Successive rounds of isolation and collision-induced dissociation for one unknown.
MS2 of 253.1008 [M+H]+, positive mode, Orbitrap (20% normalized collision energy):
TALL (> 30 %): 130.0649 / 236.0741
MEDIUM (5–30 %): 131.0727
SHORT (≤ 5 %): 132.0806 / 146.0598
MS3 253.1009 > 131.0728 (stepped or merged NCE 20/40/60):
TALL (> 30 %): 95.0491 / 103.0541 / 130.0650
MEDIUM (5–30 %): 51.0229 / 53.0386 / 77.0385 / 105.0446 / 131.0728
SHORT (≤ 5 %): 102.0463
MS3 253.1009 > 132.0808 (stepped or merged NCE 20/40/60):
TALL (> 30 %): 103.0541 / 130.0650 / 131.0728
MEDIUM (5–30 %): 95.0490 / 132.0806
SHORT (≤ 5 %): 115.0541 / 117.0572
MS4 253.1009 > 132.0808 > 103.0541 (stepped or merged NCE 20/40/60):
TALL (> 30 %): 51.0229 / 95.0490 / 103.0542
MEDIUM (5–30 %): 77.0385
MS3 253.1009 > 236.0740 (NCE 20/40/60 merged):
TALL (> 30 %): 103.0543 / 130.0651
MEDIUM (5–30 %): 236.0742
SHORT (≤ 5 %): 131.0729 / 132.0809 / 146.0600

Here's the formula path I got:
C12H17N2O2S+ -(C3H8NO2S)-> C9H9N+
C12H17N2O2S+ -(C3H7NO2S)-> C9H10N+ -(CH3N)-> C8H7+
C12H17N2O2S+ -(H3N)-> C12H14NO2S+
{"formula": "C12H16N2O2S", "smiles": "NC1c2ccccc2CC1NS(=O)(=O)C1CC1"}
